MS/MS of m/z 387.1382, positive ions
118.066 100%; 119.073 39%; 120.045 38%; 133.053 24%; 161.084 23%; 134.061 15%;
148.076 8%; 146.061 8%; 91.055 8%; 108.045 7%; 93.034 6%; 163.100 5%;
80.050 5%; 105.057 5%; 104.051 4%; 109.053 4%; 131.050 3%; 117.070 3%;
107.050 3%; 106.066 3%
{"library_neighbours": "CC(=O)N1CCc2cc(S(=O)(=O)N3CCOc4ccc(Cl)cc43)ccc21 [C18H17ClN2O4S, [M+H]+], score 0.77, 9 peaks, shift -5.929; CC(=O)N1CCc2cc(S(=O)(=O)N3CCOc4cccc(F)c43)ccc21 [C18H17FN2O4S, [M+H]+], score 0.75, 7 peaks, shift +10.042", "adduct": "[M+H]+", "formula": "C20H22N2O4S", "fragments": "161.084 C10H11NO+, 148.076 C9H10NO+, 146.061 C9H8NO+, 134.061 C8H8NO+, 133.053 C8H7NO+, 120.045 C7H6NO+, 119.073 C8H9N+, 118.066 C8H8N+", "name": "1-{5-[(2-ethyl-3,4-dihydro-2H-1,4-benzoxazin-4-yl)sulfonyl]-2,3-dihydro-1H-indol-1-yl}ethan-1-one", "smiles": "CCC1CN(S(=O)(=O)c2ccc3c(c2)CCN3C(C)=O)c2ccccc2O1", "instrument": "Bruker timsTOF Pro 2", "collision_energy": "60 eV", "ccs": "270.9"}
